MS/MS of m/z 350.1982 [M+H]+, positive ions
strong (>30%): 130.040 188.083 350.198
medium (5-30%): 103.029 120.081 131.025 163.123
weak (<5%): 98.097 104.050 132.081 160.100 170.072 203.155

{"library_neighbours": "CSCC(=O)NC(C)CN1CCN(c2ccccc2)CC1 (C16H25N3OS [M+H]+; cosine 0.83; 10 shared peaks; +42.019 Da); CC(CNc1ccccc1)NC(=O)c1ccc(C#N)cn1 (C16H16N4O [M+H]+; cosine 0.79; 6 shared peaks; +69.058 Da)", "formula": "C20H23N5O", "smiles": "c1(C(=O)NC(C)CN2CCN(c3ccccc3)CC2)ccc(C#N)cn1", "instrument": "Bruker timsTOF Pro 2", "collision_energy": "stepped 20/40/60 eV", "ccs": "194.0"}
